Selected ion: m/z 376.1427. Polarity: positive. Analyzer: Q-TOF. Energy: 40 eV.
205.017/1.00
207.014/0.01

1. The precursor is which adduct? [M+H]+
2. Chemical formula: C19H22ClN3O3
3. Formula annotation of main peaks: 205.017 C10H6ClN2O+
4. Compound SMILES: O=C(c1cnn(-c2cccc(Cl)c2)c1)N1CCOCC2(CCOCC2)C1
